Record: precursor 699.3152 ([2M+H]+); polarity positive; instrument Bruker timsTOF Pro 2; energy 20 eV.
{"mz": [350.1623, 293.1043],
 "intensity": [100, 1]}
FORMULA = C19H19N5O2
SMILES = c1(C)ccc(C(=O)NC2CC2)cc1NC(=O)c1cnc2[nH]c(C)nc2c1
